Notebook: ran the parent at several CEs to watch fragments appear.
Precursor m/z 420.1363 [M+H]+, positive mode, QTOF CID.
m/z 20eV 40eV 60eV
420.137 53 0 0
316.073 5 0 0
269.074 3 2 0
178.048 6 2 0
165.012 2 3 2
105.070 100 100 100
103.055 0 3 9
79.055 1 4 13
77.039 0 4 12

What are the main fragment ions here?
105.070 C8H9+; 79.055 C6H7+; 77.039 C6H5+
Formula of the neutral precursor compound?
C21H20F3N3OS
Top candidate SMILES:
Cc1ccc(Cn2nc(C)c3cc(C(=O)N4CC=C(C(F)(F)F)CC4)sc32)cc1
